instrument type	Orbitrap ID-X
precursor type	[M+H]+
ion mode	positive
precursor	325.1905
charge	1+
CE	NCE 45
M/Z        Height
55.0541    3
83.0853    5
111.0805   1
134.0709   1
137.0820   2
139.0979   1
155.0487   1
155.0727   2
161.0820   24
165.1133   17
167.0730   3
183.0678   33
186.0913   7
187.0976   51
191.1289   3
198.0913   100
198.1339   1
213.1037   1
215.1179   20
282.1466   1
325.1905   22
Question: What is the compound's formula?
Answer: C20H24N2O2
Question: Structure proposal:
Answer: COc1ccc(-c2ncccc2CNC(=O)CC2CCCC2)cc1
Question: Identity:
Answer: 2-CYCLOPENTYL-N-{[2-(4-METHOXYPHENYL)PYRIDIN-3-YL]METHYL}ACETAMIDE
